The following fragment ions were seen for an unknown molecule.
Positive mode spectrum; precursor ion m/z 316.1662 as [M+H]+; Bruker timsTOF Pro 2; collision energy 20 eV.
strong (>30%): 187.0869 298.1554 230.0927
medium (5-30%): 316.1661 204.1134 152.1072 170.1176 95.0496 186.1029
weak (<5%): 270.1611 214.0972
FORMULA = C17H21N3O3
SMILES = CC(Cn1ncc2ccccc2c1=O)NC(=O)C1(O)CCCC1
